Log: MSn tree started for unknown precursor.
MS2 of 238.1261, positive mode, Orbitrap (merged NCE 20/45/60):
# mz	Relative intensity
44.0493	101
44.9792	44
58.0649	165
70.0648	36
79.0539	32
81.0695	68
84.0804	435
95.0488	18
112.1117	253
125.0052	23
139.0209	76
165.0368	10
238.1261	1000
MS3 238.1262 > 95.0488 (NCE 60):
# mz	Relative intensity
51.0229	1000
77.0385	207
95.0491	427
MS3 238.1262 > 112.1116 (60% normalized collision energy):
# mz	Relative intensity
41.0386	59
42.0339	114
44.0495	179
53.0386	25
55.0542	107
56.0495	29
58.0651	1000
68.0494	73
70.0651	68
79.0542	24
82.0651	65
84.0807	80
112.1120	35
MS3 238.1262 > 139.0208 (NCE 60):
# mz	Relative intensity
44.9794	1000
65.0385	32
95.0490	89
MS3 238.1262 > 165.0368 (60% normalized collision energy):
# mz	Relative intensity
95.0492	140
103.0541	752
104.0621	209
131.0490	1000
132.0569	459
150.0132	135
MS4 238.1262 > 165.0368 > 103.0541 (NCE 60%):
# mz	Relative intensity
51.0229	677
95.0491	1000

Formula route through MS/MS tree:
C13H20NOS+ -(C7H13NS)-> C6H7O+
C13H20NOS+ -(C6H6OS)-> C7H14N+
C13H20NOS+ -(C6H13N)-> C7H7OS+
C13H20NOS+ -(C4H11N)-> C9H9OS+ -(CH2OS)-> C8H7+
Adduct:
[M+H]+
Give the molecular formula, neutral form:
C13H19NOS
Molecular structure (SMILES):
CN1CCCC1CCSc1ccc(O)cc1
